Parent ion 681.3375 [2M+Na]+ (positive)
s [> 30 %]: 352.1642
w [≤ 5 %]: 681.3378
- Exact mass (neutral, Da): 329.1739
- Anyone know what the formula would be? C18H23N3O3
- DBE: 9
- Instrument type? Bruker timsTOF Pro 2
- CE: 20 eV
- CCS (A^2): 247.4
